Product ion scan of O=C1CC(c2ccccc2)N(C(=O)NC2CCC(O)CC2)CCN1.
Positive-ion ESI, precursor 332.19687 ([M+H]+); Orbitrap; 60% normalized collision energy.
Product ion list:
moz 174.09137, relInt 27, id C11H12NO+ | moz 131.04889, relInt 77, id C9H7O+ | moz 130.06476, relInt 4, id C9H8N+ | moz 106.06484, relInt 18, id C7H8N+ | moz 105.06963, relInt 9, id C8H9+ | moz 103.05392, relInt 47, id C8H7+ | moz 87.05498, relInt 18, id C3H7N2O+ | moz 86.05971, relInt 100, id C4H8NO+ | moz 81.06954, relInt 12, id C6H9+ | moz 79.05391, relInt 4, id C6H7+ | moz 70.02842, relInt 9, id C3H4NO+ | moz 44.04931, relInt 31, id C2H6N+
